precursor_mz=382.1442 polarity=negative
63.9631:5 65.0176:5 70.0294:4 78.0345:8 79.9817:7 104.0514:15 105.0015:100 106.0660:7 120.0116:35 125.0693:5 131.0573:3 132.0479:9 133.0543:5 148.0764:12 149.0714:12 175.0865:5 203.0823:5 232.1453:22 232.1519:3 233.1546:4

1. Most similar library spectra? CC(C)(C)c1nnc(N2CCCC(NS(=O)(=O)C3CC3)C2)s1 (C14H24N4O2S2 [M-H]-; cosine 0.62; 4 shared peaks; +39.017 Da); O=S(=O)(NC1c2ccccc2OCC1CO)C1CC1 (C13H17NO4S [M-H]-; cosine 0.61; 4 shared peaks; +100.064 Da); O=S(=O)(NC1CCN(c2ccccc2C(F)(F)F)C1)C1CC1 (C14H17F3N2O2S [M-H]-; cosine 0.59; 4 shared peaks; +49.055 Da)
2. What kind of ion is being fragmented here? [M+HCOO]-
3. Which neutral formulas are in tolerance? C16H23N3O3S (0.0 ppm), C14H25F2N3S2 (+0.6 ppm), C11H23F4N3O2S (+3.8 ppm), C12H22F2N5O2P (-5.7 ppm), C10H23ClF3N5O2 (-9.6 ppm); 48 CHNOPSFCl formulas within 10 ppm
4. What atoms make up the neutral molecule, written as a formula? C16H23N3O3S
5. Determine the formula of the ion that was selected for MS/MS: C17H24N3O5S-
6. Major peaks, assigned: 232.1453 C13H18N3O-; 120.0116 C3H6NO2S-; 105.0015 C3H5O2S-
7. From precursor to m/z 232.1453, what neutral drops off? C4H6O4S
8. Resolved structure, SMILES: O=C(CCc1ccncc1)NC1CCN(S(=O)(=O)C2CC2)CC1
9. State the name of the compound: N-[1-(cyclopropanesulfonyl)piperidin-4-yl]-3-(pyridin-4-yl)propanamide
10. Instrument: Bruker timsTOF Pro 2
11. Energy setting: 60 eV
12. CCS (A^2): 187.8
